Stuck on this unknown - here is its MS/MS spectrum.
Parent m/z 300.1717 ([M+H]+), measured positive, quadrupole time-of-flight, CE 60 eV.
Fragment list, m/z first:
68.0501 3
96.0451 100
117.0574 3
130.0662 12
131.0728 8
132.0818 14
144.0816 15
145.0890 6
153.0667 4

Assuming [M+H]+, what neutral mass results? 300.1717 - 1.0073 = 299.1644 Da.
There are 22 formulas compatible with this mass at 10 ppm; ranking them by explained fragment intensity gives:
C17H21N3O2 +3.5 ppm, 100%
C10H18FN9O +8.7 ppm, 100%
C14H22FN3O3 -0.3 ppm, 84%
C15H26NO3P -2.0 ppm, 84%
C14H25N3O2S -7.8 ppm, 84%
Tie-break: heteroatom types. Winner C17H21N3O2 (+3.5 ppm, RDBE 9); runner-up C10H18FN9O needs more element kinds.
Annotated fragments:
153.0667 C7H9N2O2+, loss of C10H13N
145.0890 C10H11N+, loss of C7H11N2O2
144.0816 C10H10N+, loss of C7H12N2O2
132.0818 C9H10N+, loss of C8H12N2O2
131.0728 C9H9N+, loss of C8H13N2O2
130.0662 C9H8N+, loss of C8H14N2O2
Taken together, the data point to CC1CCN(Cc2cn(C)c(=O)n(C)c2=O)c2ccccc21 (C17H21N3O2).
